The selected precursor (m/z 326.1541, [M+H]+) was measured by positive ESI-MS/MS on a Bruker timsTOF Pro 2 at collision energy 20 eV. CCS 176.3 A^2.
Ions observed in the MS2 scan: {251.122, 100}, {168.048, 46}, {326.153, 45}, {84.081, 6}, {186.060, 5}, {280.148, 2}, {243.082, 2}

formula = C15H23N3O3S
smiles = CC(C)Cc1nc(C(=O)N2CCC(C)(NCC(=O)O)C2)cs1
